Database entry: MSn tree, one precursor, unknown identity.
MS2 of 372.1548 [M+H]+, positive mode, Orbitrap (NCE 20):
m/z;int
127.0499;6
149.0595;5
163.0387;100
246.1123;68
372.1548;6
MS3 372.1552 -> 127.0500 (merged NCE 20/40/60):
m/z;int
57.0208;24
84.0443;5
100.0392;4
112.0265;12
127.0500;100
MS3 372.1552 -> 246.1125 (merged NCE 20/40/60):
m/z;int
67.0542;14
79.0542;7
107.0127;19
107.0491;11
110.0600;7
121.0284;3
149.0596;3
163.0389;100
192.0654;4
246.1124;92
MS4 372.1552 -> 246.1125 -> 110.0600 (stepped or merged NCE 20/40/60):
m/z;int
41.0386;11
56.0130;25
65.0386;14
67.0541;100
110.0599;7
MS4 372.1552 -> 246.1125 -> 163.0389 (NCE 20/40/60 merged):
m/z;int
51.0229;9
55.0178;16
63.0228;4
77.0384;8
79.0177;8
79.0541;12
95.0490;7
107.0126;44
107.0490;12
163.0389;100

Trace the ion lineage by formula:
C19H22N3O5+ -(C14H15NO3)-> C5H7N2O2+
C19H22N3O5+ -(C5H6N2O2)-> C14H16NO3+ -(C8H8O2)-> C6H8NO+
C19H22N3O5+ -(C5H6N2O2)-> C14H16NO3+ -(C5H9N)-> C9H7O3+
What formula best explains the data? C19H21N3O5. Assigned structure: c1nc(OC2CCN(C(=O)c3cccc4c3OCCO4)CC2)ncc1OC.
